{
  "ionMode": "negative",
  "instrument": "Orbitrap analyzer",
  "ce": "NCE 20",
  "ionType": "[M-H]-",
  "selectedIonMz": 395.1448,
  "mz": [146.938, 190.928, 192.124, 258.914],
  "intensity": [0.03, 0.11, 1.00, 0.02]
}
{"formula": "C17H19F3N6O2", "precursor_ion": "C17H18F3N6O2-", "smiles": "CN1CCN(c2cc(NC(=O)Nc3ccc(OC(F)(F)F)cc3)ncn2)CC1"}
